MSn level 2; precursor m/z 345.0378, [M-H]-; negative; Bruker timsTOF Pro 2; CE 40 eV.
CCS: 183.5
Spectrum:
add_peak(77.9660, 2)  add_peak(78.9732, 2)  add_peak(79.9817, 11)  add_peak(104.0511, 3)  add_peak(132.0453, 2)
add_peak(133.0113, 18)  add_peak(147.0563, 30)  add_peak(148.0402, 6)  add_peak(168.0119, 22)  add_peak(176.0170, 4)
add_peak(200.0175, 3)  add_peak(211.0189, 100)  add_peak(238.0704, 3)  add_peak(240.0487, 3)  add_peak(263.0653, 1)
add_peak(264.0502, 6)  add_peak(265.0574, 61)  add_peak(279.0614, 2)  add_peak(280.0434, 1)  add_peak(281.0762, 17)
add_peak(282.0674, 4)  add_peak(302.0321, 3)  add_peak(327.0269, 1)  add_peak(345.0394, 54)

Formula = C16H14N2O3S2
Smiles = Cc1ccc(NC(=O)c2ccc3sccc3c2)cc1S(N)(=O)=O
Name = N-(4-methyl-3-sulfamoylphenyl)-1-benzothiophene-5-carboxamide
